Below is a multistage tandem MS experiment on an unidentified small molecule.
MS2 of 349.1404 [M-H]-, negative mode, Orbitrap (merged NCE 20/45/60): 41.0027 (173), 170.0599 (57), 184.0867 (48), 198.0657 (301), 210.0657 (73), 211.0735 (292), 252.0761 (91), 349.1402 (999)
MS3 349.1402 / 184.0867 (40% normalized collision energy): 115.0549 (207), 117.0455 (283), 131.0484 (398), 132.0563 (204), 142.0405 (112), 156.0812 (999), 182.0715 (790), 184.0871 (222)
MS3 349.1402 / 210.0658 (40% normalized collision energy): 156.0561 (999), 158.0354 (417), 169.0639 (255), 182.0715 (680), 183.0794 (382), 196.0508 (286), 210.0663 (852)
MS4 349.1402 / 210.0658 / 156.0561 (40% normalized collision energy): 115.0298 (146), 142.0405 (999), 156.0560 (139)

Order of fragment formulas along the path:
C18H17N6O2-, minus C7H7N3O2 gives C11H10N3-
Formula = C18H18N6O2
Name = EiM08-38283
Smiles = Cc1nc2c3ccccc3[nH]n2c(=O)c1CCC(=O)Nc1cnn(C)c1
